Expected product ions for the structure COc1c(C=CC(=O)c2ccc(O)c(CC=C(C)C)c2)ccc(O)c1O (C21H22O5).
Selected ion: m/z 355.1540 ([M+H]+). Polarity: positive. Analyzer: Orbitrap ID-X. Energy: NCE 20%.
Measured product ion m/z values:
69.0700	20
135.0443	24
167.0342	14
175.1123	56
189.0914	59
193.0500	100
215.1072	26
239.0710	10
287.0924	15
299.0923	64
313.1442	80
355.1544	82
